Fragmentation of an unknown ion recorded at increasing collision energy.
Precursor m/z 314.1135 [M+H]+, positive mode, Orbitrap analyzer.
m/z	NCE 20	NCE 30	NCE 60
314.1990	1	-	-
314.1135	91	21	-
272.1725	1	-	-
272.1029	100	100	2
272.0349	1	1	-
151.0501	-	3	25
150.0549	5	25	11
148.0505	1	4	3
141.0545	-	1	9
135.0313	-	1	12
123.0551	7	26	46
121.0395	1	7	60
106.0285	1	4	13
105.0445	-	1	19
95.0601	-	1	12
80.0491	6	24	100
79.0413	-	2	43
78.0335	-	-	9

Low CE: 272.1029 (C14H14N3O3+) most intense. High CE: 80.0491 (C5H6N+) most intense.
1. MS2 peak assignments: 272.1029 C14H14N3O3+; 150.0549 C8H8NO2+; 123.0551 C6H7N2O+; 121.0395 C6H5N2O+; 106.0285 C6H4NO+; 105.0445 C6H5N2+; 95.0601 C5H7N2+; 80.0491 C5H6N+
2. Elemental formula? C16H15N3O4
3. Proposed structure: COc1cc(C=NNC(=O)c2ccncc2)ccc1OC(C)=O
